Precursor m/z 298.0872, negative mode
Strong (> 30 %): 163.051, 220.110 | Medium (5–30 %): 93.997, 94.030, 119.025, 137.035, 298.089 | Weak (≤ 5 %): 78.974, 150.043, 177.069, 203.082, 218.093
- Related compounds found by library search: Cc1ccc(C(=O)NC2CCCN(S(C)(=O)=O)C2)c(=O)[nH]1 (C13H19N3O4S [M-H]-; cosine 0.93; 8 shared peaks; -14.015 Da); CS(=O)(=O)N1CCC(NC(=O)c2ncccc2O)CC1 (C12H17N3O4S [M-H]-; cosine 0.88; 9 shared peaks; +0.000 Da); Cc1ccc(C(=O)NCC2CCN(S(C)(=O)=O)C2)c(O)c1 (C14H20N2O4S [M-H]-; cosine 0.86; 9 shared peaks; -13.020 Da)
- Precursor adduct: [M-H]-
- Which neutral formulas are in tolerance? C12H17N3O4S (+1.7 ppm), C9H18FN3O5S (-2.2 ppm), C10H19F2N3OS2 (+2.4 ppm), C7H18ClN7O2S (+4.5 ppm), C14H18ClNO4 (+6.8 ppm); 44 CHNOPSFCl formulas within 10 ppm
- Give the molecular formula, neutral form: C12H17N3O4S
- Deduced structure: Oc1ncccc1C(=O)NC1CCCN(S(C)(=O)=O)C1
- Name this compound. 2-hydroxy-N-(1-methanesulfonylpiperidin-3-yl)pyridine-3-carboxamide
- Instrument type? Bruker timsTOF Pro 2
- CE: 40 eV
- CCS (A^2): 164.4
